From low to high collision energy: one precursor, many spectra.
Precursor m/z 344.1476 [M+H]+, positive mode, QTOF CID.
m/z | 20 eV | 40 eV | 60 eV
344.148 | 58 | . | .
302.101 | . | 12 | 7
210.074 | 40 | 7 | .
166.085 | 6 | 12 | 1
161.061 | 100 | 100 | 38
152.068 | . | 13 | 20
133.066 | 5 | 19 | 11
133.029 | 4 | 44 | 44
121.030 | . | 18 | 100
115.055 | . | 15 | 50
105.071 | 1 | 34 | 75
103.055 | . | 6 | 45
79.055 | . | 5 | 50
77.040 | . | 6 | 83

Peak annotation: 302.101 C14H15F3NO3+, 210.074 C8H11F3NO2+, 166.085 C7H11F3N+, 152.068 C6H9F3N+, 115.055 C6H8FO+, 103.055 C5H8FO+
Which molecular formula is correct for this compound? C17H20F3NO3
Annotation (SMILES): c1ccc(OCC=C)c(C(=O)N2CCC(OC)(C(F)(F)F)CC2)c1
